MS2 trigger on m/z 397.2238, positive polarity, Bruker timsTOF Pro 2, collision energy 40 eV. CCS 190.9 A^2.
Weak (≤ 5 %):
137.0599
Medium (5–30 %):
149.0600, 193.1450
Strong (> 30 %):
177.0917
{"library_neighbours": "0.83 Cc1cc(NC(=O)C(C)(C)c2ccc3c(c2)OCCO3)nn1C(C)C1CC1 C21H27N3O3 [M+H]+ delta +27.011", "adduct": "[M+H]+", "formula": "C22H28N4O3", "fragments": "193.1450 C10H17N4+, 177.0917 C11H13O2+, 149.0600 C9H9O2+", "smiles": "CC(C)(C(=O)N1CCCC(c2n[nH]c(C3CC3)n2)C1)c1ccc2c(c1)OCCO2"}
